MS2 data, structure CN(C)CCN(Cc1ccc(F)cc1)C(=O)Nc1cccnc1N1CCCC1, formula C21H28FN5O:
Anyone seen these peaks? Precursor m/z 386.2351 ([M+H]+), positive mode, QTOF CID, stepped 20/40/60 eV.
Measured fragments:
mz,intensity,formula
72.0814,59,C4H10N+
109.0452,68,C7H6F+
120.0563,65,
136.0511,86,C6H6N3O+
148.0511,360,C7H6N3O+
152.0875,37,C9H11FN+
188.0824,69,C10H10N3O+
190.0983,999,C10H12N3O+
197.1456,318,C11H18FN2+
Collision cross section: 192.9
